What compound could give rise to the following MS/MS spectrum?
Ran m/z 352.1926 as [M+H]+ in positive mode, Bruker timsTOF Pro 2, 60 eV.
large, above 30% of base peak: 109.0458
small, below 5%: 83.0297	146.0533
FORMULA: C19H26FNO4
SMILES: CC(CCc1ccccc1F)C(=O)N(CCC(=O)O)C1CCOCC1
